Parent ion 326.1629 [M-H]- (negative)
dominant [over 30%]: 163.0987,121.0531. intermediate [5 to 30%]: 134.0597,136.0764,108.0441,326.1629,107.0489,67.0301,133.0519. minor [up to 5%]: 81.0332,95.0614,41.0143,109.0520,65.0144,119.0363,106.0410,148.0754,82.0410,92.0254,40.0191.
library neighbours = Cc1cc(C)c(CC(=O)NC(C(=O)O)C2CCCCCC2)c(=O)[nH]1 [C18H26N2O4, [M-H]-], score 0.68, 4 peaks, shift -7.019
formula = C17H21N5O2
smiles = COc1ccc(C)cc1NC(=O)Nc1cnc(N2CCCC2)nc1
instrument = Orbitrap ID-X, MSn scans merged into one pseudo-MS2
collision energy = merged NCE 15/20/30/40/60
